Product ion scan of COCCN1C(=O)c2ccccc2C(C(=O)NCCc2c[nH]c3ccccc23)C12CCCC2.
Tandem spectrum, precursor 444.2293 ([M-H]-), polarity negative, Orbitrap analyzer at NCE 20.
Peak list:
over 30%: 303.1132 [C19H15N2O2-] 258.1492 [C16H20NO2-] 185.0715 [C11H9N2O-] 444.2281 [C27H30N3O3-] 61.9880 41.9982 [CNO-]
5 to 30%: 398.1609 [C25H22N2O3-]
up to 5%: 160.0404 [C9H6NO2-]
